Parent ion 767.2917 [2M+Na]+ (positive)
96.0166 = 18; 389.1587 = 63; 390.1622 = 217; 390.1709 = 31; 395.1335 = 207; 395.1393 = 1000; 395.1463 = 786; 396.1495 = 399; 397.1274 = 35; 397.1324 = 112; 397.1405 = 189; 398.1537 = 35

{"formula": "C20H24N2O3S", "instrument": "Bruker timsTOF Pro 2", "collision_energy": "20 eV", "ccs": "275.6"}
